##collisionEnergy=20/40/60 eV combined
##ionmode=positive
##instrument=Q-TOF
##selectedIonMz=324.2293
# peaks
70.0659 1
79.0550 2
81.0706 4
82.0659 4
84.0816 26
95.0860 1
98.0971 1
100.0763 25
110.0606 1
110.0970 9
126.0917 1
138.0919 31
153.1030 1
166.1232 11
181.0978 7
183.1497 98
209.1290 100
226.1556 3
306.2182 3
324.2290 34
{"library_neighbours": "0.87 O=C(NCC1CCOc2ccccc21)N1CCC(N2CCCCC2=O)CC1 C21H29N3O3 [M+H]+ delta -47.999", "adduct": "[M+H]+", "formula": "C17H29N3O3", "precursor_ion": "C17H30N3O3+", "fragments": "209.1290 C11H17N2O2+, 183.1497 C10H19N2O+, 181.0978 C9H13N2O2+, 166.1232 C10H16NO+, 138.0919 C8H12NO+, 110.0970 C7H12N+, 100.0763 C5H10NO+, 84.0816 C5H10N+", "diagnostic_ions": "84.0816 = tetrahydropyridinium (piperidine type)", "rdbe": "5", "smiles": "C1CC(O)CCC1NC(=O)N1CCC(N2CCCCC2=O)CC1"}
